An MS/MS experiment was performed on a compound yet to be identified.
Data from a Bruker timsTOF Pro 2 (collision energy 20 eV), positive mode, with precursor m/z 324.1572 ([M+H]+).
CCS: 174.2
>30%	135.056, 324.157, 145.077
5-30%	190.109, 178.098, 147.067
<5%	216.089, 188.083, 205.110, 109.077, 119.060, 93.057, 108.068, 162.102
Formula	C16H17N7O
Smiles	c1(C(C)NC(=O)NCc2ccncc2)nnnn1-c1ccccc1
